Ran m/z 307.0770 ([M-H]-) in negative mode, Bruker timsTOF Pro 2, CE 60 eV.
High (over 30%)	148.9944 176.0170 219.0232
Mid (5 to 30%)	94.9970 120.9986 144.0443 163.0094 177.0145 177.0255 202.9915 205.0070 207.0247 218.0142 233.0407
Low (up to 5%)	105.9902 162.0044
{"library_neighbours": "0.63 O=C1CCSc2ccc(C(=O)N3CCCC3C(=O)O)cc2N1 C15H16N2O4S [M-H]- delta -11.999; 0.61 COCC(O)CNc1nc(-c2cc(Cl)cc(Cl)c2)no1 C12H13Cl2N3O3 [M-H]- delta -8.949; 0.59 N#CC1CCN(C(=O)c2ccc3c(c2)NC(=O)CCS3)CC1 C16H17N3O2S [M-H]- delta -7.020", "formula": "C14H16N2O4S", "smiles": "CC(C(=O)O)N(C)C(=O)c1ccc2c(c1)NC(=O)CCS2"}
